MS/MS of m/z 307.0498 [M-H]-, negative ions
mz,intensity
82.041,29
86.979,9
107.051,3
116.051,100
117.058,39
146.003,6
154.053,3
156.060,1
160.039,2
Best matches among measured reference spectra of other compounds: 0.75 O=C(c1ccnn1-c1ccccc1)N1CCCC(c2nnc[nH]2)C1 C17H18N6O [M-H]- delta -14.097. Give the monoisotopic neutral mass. 308.0579. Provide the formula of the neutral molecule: C12H12N4O4S. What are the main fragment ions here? 146.003 C3H4N3O2S-; 117.058 C8H7N-; 116.051 C8H6N-; 86.979 C2HNOS-; 82.041 C3H4N3-. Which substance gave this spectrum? 1-[(1-methyl-1H-1,2,3-triazol-5-yl)sulfonyl]-2,3-dihydro-1H-indole-5-carboxylic acid. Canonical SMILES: Cn1nncc1S(=O)(=O)N1CCc2cc(C(=O)O)ccc21. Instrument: Bruker timsTOF Pro 2. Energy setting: 60 eV. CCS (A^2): 178.9.
